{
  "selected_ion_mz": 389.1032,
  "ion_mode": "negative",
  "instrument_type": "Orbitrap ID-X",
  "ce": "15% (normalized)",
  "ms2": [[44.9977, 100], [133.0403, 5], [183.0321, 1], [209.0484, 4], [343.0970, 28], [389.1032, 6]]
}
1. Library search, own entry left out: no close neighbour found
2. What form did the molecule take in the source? [M+HCOO]-
3. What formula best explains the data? C17H17ClN4O2
4. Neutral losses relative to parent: CH2O2 (formic acid from the adduct) to 343.0970
5. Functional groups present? urea; benzene ring; furan; pyrazole; aryl chloride
6. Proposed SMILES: O=C(NCCn1cc(-c2ccoc2)cn1)NCc1ccc(Cl)cc1
